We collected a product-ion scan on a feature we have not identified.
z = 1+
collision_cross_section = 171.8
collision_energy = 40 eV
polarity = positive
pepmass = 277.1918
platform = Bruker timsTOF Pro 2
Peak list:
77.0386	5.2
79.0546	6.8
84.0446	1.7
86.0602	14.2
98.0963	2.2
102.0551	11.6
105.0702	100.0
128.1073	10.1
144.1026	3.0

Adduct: [M+H]+
Neutral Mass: 276.1838
Precursor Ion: C16H25N2O2+
Fragments: 128.1073 C7H14NO+, 105.0702 C8H9+, 86.0602 C4H8NO+
Diagnostic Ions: 77.0386 = phenyl
Formula: C16H24N2O2
Rdbe: 6
Groups: amide, tertiary amine, benzene ring
Smiles: Cc1cccc(CNC(=O)CN(C(C)C)C2COC2)c1
